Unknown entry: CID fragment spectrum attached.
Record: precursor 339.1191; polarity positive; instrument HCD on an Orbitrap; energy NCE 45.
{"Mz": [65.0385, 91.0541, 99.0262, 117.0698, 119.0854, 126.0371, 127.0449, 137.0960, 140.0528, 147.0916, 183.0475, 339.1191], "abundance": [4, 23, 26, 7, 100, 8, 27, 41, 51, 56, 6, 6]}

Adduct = [M+H]+
Formula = C16H22N2O2S2
Smiles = Cc1nc(C)c(CCNS(=O)(=O)c2cc(C)c(C)cc2C)s1
